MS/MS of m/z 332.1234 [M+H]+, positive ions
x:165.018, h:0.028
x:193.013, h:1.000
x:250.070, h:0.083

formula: C17H18FN3OS
smiles: Cc1c(C(=O)NCCCn2ccnc2C)sc2cccc(F)c12
instrument: Bruker timsTOF Pro 2
collision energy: 40 eV
ccs: 177.4
